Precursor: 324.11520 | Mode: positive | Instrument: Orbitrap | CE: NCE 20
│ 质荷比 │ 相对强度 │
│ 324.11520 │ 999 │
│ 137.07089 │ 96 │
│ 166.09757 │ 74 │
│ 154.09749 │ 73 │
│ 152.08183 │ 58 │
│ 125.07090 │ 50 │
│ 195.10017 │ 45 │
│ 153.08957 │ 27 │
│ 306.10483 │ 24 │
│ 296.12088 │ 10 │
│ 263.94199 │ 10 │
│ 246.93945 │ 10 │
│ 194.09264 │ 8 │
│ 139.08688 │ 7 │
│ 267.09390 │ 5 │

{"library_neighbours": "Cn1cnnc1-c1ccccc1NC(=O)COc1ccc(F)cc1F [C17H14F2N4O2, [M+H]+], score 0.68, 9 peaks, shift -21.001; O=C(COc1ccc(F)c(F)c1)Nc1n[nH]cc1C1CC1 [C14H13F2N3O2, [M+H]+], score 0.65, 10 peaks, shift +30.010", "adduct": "[M+H]+", "formula": "C15H15F2N3O3", "fragments": "166.09757 C8H12N3O+, 154.09749 C7H12N3O+, 137.07089 C7H9N2O+", "groups": "amide, benzene ring, pyrazole, aryl fluoride", "smiles": "Fc1cc(F)cc(OCC(=O)N2CCc3c(n(C)[nH]c3=O)C2)c1"}
